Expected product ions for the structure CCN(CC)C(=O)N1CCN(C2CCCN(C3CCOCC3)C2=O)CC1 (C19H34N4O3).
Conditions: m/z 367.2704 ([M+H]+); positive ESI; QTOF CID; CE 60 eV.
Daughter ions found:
70.0650 21
72.0443 100
82.0651 11
84.0806 12
100.0759 49
110.0970 34
154.1229 35
165.1026 9
